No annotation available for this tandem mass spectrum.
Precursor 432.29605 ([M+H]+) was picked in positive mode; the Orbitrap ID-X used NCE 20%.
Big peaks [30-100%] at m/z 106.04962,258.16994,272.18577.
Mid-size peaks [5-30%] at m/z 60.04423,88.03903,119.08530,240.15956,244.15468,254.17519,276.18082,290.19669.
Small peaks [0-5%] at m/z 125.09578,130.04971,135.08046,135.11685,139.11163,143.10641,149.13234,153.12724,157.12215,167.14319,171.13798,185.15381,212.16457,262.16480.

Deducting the [M+H]+ adduct from the precursor gives 432.29605 - 1.0073 = 431.2888 Da.
Entry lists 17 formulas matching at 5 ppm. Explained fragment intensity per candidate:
C22H41NO7 +1.1 ppm, 98%
C14H39FN9O3P -2.3 ppm, 75%
C20H38FN5O4 -4.7 ppm, 90%
Record: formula C22H41NO7; mass accuracy +1.1 ppm; RDBE 3; chosen by fragment support.
The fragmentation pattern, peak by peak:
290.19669 C14H28NO5+, loss of C8H14O2
276.18082 C13H26NO5+, loss of C9H16O2
272.18577 C14H26NO4+, loss of C8H16O3
258.16994 C13H24NO4+, loss of C9H18O3
244.15468 C12H22NO4+, loss of C10H20O3
119.08530 C9H11+, loss of C13H31NO7
106.04962 C3H8NO3+, loss of C19H34O4
88.03903 C3H6NO2+, loss of C19H36O5
60.04423 C2H6NO+, loss of C20H36O6
It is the C22H41NO7 compound drawn as CCC(C)CCC(O)CC(=O)OC(CCCCC(C)C)CC(=O)NC(CO)C(=O)O.
Can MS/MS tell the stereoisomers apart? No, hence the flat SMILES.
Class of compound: Organic acids and derivatives > Carboxylic acids and derivatives > Amino acids, peptides, and analogues
